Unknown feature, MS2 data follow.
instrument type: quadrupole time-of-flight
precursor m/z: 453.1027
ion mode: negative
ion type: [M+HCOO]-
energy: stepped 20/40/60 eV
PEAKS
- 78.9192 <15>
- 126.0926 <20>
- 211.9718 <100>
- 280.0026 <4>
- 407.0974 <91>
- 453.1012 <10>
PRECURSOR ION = C20H26BrN2O5-
NEUTRAL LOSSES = CH2O2 (formic acid from the adduct) to 407.0974
FORMULA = C19H25BrN2O3
SMILES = CC(CC(=O)N1CCOc2c(Br)cccc21)NC(=O)C1CCCCC1
NAME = N-[4-(8-bromo-3,4-dihydro-2H-1,4-benzoxazin-4-yl)-4-oxobutan-2-yl]cyclohexanecarboxamide
